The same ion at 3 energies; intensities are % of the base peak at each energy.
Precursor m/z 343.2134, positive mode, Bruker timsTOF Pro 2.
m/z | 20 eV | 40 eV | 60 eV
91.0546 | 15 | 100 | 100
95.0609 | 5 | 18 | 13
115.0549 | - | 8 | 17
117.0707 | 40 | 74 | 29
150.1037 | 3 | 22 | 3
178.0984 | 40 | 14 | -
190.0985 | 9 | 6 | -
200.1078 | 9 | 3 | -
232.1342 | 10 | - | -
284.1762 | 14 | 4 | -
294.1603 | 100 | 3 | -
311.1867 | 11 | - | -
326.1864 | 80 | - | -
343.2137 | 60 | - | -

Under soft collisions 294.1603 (C18H20N3O+) leads; under hard collisions 91.0546 (C7H7+) leads.
{"adduct": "[M+H]+", "fragments": "326.1864 C19H24N3O2+; 311.1867 C18H23N4O+; 294.1603 C18H20N3O+; 284.1762 C17H22N3O+; 232.1342 C14H18NO2+; 178.0984 C9H12N3O+; 150.1037 C8H12N3+; 117.0707 C9H9+", "formula": "C19H26N4O2", "smiles": "COCC(Cc1ccccc1)NC1CCC(=O)NC1c1ccnn1C"}
